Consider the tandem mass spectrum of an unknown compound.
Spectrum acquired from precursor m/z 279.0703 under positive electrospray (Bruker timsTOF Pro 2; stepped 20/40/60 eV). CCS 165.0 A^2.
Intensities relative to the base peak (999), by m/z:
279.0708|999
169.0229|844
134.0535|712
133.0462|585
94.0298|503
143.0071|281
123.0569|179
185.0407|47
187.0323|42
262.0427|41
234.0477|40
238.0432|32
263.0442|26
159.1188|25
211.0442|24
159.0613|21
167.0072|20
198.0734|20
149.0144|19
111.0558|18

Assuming [M+H]+, what neutral mass results? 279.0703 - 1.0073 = 278.0630 Da.
Taking C14H12ClFN2O from the 42 candidates at 10 ppm (+2.9 ppm error, RDBE 9).
Explaining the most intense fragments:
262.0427 C14H10ClFNO+, loss of ammonia (H3N)
234.0477 C13H10ClFN+, loss of formamide (or NH3 + CO) (CH3NO)
169.0229 C9H7ClF+, loss of C5H6N2O
143.0071 C7H5ClF+, loss of C7H8N2O
134.0535 C9H7F+, loss of C5H6ClN2O
133.0462 C9H6F+, loss of C5H7ClN2O
94.0298 C5H4NO+, loss of C9H9ClFN
These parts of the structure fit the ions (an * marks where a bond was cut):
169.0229 *C1CC1c1ccc(Cl)c(F)c1
143.0071 *C(*)c1ccc(Cl)c(F)c1
134.0535 *c1ccc(C2CC2*)cc1F
133.0462 *c1ccc(C2CC2*)cc1F
Output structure N#CC1(C(=O)NC2CC2c2ccc(Cl)c(F)c2)CC1, formula C14H12ClFN2O.
